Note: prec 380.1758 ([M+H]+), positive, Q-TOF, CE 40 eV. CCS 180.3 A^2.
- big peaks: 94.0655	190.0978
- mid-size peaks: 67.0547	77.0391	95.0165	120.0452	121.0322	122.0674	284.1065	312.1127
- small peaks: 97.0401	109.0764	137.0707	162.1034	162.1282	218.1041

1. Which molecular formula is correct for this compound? C17H25N5O3S
2. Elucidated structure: C1CCCC1n1nnc2c1CC(c1nc(CCS(=O)(=O)CC)no1)CC2
